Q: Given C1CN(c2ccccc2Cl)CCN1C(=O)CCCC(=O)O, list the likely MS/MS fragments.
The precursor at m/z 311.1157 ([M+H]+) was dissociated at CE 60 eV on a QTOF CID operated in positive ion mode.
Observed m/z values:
5-30% at m/z 77.039 [C6H5+],87.044 [C4H7O2+],91.055,111.000 [C6H4Cl+],112.075 [C6H10NO+],117.057 [C8H7N+],140.025 [C7H7ClN+],166.041 [C9H9ClN+],181.054 [C9H10ClN2+].
30-100% at m/z 70.029 [C3H4NO+],118.066 [C8H8N+],119.073 [C8H9N+],138.010 [C7H5ClN+],154.042 [C8H9ClN+].
